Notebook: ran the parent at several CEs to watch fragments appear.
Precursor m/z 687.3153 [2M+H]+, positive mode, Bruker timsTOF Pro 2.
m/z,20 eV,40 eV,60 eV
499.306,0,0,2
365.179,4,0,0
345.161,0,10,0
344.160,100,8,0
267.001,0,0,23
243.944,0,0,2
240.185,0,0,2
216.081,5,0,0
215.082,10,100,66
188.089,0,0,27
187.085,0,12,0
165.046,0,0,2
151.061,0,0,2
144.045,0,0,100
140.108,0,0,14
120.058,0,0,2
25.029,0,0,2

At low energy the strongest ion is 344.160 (C18H22N3O4+), but at high energy 144.045 (C9H6NO+) outgrows it.
Question: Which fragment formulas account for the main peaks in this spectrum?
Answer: 344.160 C18H22N3O4+, 215.082 C12H11N2O2+, 187.085 C11H11N2O+, 144.045 C9H6NO+, 140.108 C8H14NO+
Question: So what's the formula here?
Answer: C18H21N3O4
Question: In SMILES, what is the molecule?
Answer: CN(CC(=O)N1CCCC(C(=O)O)C1)C(=O)c1cccc(CC#N)c1
